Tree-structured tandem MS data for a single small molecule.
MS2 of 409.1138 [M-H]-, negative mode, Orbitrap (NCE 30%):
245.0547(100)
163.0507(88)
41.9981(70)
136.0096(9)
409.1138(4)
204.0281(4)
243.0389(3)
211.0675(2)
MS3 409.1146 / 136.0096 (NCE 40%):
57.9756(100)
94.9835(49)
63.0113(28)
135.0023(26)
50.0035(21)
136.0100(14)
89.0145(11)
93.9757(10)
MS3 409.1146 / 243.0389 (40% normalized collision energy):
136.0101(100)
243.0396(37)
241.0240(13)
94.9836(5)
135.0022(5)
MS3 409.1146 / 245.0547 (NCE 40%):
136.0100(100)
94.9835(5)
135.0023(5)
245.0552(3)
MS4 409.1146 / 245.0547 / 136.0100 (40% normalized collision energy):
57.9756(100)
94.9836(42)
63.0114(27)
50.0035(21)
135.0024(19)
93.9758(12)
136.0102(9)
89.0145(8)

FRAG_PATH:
C21H18FN4O2S-, minus C15H14FN2O2 gives C6H4N2S-
C21H18FN4O2S-, minus C8H10N2O2 gives C13H8FN2S-
C21H18FN4O2S-, minus C8H8N2O2 gives C13H10FN2S-, minus C7H6F gives C6H4N2S-
- Formula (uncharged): C21H19FN4O2S
- Structure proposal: O=C(NCCc1ccc(=O)[nH]c1)c1cc2c(C)nn(Cc3ccc(F)cc3)c2s1
